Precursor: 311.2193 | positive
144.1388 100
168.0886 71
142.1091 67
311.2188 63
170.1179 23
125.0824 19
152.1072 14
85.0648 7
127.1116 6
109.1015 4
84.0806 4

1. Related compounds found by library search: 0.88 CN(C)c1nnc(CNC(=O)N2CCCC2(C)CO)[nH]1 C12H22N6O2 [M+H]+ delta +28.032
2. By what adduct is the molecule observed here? [M+H]+
3. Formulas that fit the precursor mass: C14H26N6O2 (+1.0 ppm), C13H31ClN4O2 (-4.9 ppm), C22H27F (+7.6 ppm), C11H30N6O2S (-9.9 ppm); 15 CHNOPSFCl formulas within 10 ppm
4. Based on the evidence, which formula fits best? C14H26N6O2
5. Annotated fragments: 170.1179 C9H16NO2+; 168.0886 C6H10N5O+; 144.1388 C8H18NO+; 142.1091 C5H12N5+; 125.0824 C5H9N4+
6. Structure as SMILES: CN(C)c1nnc(CNC(=O)N2CCCC2(C)CCCO)[nH]1
7. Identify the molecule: N-{[5-(dimethylamino)-4H-1,2,4-triazol-3-yl]methyl}-2-(3-hydroxypropyl)-2-methylpyrrolidine-1-carboxamide
8. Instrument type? Bruker timsTOF Pro 2
9. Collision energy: 20 eV
10. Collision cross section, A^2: 172.8
